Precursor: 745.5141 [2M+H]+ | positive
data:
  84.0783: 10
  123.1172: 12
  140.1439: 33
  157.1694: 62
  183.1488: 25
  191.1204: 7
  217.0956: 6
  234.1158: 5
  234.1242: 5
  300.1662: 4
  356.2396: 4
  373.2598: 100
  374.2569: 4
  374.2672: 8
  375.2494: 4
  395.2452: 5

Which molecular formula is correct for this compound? C21H32N4O2. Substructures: amide; secondary amine; urea; benzene ring; piperidine. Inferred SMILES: CC1(C)CC(NC(=O)NCc2cccc(NC(=O)C3CC3)c2)CC(C)(C)N1. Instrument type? Bruker timsTOF Pro 2. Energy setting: 60 eV. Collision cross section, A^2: 274.3.
